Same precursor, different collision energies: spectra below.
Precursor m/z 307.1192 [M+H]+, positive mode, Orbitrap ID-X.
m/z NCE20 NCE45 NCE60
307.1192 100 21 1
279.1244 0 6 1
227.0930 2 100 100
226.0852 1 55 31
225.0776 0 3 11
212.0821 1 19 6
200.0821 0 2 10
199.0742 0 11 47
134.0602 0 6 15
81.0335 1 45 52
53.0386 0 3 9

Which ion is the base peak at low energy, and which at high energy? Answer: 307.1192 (C17H15N4O2+) and 227.0930 (C12H11N4O+), respectively.
Question: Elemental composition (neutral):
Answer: C17H14N4O2
Question: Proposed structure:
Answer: Oc1ccc(-c2cnc3ccc(NCc4ccco4)nn23)cc1
Question: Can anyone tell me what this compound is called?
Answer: IRAK inhibitor 2
